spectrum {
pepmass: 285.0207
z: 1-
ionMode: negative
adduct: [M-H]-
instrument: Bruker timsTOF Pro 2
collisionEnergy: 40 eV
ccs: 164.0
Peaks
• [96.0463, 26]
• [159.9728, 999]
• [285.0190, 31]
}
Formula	C12H12Cl2N2O2
Precursor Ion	C12H11Cl2N2O2-
Fragments	159.9728 C6H4Cl2N-
Smiles	O=C1CCCC(C(=O)Nc2cc(Cl)cc(Cl)c2)N1
